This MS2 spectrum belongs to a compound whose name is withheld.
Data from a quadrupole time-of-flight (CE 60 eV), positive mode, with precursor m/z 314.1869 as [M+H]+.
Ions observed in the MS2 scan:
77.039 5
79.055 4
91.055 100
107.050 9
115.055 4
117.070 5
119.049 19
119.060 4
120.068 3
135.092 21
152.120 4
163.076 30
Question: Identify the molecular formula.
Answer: C18H23N3O2
Question: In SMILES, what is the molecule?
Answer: CC(NCC1CCn2ccnc2C1)c1ccc2c(c1)OCCO2
Question: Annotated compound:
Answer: [1-(2,3-dihydro-1,4-benzodioxin-6-yl)ethyl]({5H,6H,7H,8H-imidazo[1,2-a]pyridin-7-yl}methyl)amine
